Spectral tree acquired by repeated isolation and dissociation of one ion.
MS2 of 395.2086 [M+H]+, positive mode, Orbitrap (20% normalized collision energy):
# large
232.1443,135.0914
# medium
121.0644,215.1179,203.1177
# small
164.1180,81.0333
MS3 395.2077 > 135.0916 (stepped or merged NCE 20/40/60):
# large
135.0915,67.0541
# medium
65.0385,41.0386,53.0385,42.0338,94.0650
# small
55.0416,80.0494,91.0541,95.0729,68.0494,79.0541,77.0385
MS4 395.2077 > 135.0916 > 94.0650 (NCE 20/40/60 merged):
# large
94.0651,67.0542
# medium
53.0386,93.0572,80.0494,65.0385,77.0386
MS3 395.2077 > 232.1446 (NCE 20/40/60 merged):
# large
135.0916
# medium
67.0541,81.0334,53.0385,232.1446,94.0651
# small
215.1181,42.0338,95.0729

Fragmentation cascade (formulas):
C22H27N4O3+ -(C14H16N2O3)-> C8H11N2+ -(C2H3N)-> C6H8N+
C22H27N4O3+ -(C9H9NO2)-> C13H18N3O+
Give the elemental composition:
C22H26N4O3
Give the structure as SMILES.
COc1ccc(CNC(=O)N(Cc2ccco2)Cc2nn(C)c3c2CCC3)cc1
